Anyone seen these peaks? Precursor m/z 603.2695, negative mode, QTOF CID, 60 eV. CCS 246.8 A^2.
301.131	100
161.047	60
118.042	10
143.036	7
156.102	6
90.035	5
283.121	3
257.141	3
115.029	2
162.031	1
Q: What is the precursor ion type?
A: [2M-H]-
Q: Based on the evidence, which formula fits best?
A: C15H18N4O3
Q: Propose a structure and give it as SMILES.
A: CC1(NC(=O)c2ccc3[nH]nnc3c2)CCCCC1C(=O)O
